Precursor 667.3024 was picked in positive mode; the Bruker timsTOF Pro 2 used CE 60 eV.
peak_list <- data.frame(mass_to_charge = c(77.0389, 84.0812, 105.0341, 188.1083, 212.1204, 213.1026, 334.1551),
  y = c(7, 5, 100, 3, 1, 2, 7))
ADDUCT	[2M+H]+
NEUTRAL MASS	333.1477
FORMULA	C20H19N3O2
PRECURSOR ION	C40H39N6O4+
FRAGMENTS	334.1551 C20H20N3O2+, 105.0341 C7H5O+, 77.0389 C6H5+
DIAGNOSTIC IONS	105.0341 = benzoyl; 84.0812 = tetrahydropyridinium (piperidine type); 77.0389 = phenyl
SMILES	N#Cc1cccc(C(=O)NC2CCCN(C(=O)c3ccccc3)C2)c1
